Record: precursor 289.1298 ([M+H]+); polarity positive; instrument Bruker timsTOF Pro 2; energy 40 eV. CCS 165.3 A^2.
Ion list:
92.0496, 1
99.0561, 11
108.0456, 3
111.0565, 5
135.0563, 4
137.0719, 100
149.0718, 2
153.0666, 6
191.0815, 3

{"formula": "C14H16N4O3", "smiles": "Cc1cc(NC(=O)CCn2nc3c(cc2=O)CCC3)no1"}
